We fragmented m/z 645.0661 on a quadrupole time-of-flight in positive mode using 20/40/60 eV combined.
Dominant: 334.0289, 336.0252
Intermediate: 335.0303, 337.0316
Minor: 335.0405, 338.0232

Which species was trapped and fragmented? [2M+Na]+
Q: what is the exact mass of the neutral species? 311.0383
Composition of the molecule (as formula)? C14H14ClNO3S
Which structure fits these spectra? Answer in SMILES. COc1ccc(C)cc1S(=O)(=O)Nc1ccccc1Cl
